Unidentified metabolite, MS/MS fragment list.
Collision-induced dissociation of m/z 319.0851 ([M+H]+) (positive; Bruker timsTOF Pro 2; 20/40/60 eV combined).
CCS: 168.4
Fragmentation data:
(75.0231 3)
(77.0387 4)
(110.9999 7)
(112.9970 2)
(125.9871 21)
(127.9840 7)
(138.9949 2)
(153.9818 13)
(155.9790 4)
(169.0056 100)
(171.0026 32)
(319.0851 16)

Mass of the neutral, [M+H]+ basis: 319.0851 - 1.0073 = 318.0778 Da
Taking C16H15ClN2O3 from the 77 candidates at 10 ppm (+2.2 ppm error, RDBE 10).
Formulas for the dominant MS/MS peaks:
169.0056 C8H6ClO2+, loss of C8H10N2O
153.9818 C7H3ClO2+, loss of C9H13N2O
125.9871 C6H3ClO+, loss of C10H13N2O2
110.9999 C6H4Cl+, loss of C10H12N2O3
77.0387 C6H5+, loss of C10H11ClN2O3; phenyl
75.0231 C6H3+, loss of C10H13ClN2O3
Note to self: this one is COc1cccc(Cl)c1C(=O)N1CC(C)Oc2ncccc21, C16H15ClN2O3.
